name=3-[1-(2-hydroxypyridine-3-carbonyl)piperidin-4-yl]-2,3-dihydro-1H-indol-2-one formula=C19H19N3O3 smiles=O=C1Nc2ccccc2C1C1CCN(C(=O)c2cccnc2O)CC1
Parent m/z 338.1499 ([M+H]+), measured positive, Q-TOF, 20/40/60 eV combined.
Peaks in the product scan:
<peaks>
94.029  16 (C5H4NO+)
122.025  67 (C6H4NO2+)
132.045  4 (C8H6NO+)
172.076  3 (C11H10NO+)
199.124  10 (C13H15N2+)
200.110  12 (C13H14NO+)
217.134  100 (C13H17N2O+)
338.152  77 (C19H20N3O3+)
</peaks>
Collision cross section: 180.0
